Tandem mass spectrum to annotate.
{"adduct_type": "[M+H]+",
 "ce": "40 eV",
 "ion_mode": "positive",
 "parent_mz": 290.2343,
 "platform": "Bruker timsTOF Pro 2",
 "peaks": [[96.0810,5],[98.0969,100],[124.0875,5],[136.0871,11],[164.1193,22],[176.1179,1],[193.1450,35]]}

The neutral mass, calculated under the [M+H]+ assumption, is 290.2343 - 1.0073 = 289.2270 Da.
Got 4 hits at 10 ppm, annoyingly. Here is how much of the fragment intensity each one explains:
C16H27N5 +1.3 ppm, 100%
C13H28FN5O -2.6 ppm, 59%
C15H31NO4 +5.9 ppm, 75%
Given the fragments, C16H27N5 is the most plausible formula (+1.3 ppm; RDBE 6).
Breaking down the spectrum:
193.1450 C10H17N4+, loss of C6H11N
164.1193 C9H14N3+, loss of C7H14N2
136.0871 C7H10N3+, loss of C9H18N2
124.0875 C6H10N3+, loss of C10H18N2
98.0969 C6H12N+, loss of C10H16N4
96.0810 C6H10N+, loss of C10H18N4
Likely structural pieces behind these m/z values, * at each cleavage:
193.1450 *N1CCCC(c2nnc3n2CCC3)C1
124.0875 *C(*)c1nnc2n1CCC2
98.0969 *CC1CCNCC1
96.0810 *CC1CCNCC1
Output: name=1-[(piperidin-4-yl)methyl]-3-{5H,6H,7H-pyrrolo[2,1-c][1,2,4]triazol-3-yl}piperidine; formula=C16H27N5; smiles=C1CC(c2nnc3n2CCC3)CN(CC2CCNCC2)C1
